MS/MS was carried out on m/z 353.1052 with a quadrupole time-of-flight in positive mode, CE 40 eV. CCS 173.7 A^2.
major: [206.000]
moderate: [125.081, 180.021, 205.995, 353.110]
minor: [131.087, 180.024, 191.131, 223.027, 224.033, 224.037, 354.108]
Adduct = [M+Na]+
Neutral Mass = 330.1150
Formula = C16H18N4O2S
Fragments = 206.000 C6H5N3NaO2S+, 180.024 C7H6N3OS+, 180.021 C5H7N3NaOS+, 131.087 C10H11+
Smiles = NC(=O)c1csc(CNC(=O)NC2CCCc3ccccc32)n1
Name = 2-[({[(1R)-1,2,3,4-tetrahydronaphthalen-1-yl]carbamoyl}amino)methyl]-1,3-thiazole-4-carboxamide
